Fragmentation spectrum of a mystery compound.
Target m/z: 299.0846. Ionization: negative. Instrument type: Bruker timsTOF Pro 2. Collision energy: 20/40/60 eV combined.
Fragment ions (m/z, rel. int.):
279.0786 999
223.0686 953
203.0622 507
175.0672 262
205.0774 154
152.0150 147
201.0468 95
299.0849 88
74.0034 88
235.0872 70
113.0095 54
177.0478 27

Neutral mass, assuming [M-H]-: 299.0846 + 1.0073 = 300.0919 Da.
Mass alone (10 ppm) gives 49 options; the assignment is C13H14F2N2O4, error -1.0 ppm, RDBE 7.
The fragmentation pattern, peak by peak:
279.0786 C13H12FN2O4-, loss of hydrogen fluoride (FH)
235.0872 C12H12FN2O2-, loss of CHFO2
223.0686 C11H9F2N2O-, loss of C2H4O3
205.0774 C11H10FN2O-, loss of C2H3FO3
203.0622 C11H8FN2O-, loss of C2H5FO3
201.0468 C11H6FN2O-, loss of C2H7FO3
74.0034 C5N-, loss of C8H13F2NO4
Fragment-to-structure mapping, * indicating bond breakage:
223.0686 *CC1(*)CCCN1C(=O)c1ncc(F)cc1F
This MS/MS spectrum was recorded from OC(=O)C1(COC)CCCN1C(=O)c1ncc(F)cc1F, which has the formula C13H14F2N2O4.
